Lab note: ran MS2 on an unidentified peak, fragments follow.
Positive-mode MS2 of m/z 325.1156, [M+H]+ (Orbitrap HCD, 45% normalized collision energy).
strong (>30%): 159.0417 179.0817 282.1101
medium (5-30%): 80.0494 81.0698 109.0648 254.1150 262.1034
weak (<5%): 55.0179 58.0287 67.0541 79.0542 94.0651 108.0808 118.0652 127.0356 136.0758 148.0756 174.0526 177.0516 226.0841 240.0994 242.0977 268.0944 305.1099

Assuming [M+H]+, what neutral mass results? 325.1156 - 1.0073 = 324.1083 Da.
Even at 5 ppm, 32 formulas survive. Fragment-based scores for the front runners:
C14H12N8O2 0.0 ppm, 92%
C16H15F3N2O2 -0.7 ppm, 99%
C7H17F4N6O2P -1.1 ppm, 78%
C11H13FN8O3 -3.5 ppm, 70%
C13H16F4N2O3 -4.3 ppm, 70%
In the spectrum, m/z 305.1099 is attributed to C16H15F2N2O2+ from C16H15F3N2O2, which C14H12N8O2 cannot reproduce.
Given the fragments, C16H15F3N2O2 is the most plausible formula (-0.7 ppm; RDBE 9).
Explaining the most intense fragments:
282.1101 C15H15F3NO+, loss of isocyanic acid (CHNO)
262.1034 C15H14F2NO+, loss of CH2FNO
254.1150 C14H15F3N+, loss of C2HNO2
179.0817 C9H11N2O2+, loss of C7H5F3
159.0417 C8H6F3+, loss of C8H10N2O2
Pretty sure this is 1-methyl-4-[3-(trifluoromethyl)phenyl]-4,6,7,8-tetrahydroquinazoline-2,5(1H,3H)-dione, C16H15F3N2O2, SMILES CN1C(=O)NC(c2cccc(C(F)(F)F)c2)C2=C1CCCC2=O.
